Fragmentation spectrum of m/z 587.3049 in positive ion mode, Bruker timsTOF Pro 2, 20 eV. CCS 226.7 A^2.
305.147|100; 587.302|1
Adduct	[2M+Na]+
Neutral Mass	282.1580
Formula	C14H22N2O4
Fragments	305.147 C14H22N2NaO4+
